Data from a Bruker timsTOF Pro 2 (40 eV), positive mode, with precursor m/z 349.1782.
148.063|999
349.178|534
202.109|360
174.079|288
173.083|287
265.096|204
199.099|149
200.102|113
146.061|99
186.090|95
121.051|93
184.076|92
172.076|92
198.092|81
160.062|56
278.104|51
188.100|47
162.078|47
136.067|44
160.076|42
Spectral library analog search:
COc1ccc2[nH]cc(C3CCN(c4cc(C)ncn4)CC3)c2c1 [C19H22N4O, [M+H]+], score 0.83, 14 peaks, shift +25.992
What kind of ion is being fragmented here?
[M+H]+
State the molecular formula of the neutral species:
C19H20N6O
Neutral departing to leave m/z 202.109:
C9H9NO
Suggested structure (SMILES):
COc1ccc2[nH]cc(C3CCN(c4ncnc5[nH]ncc45)CC3)c2c1
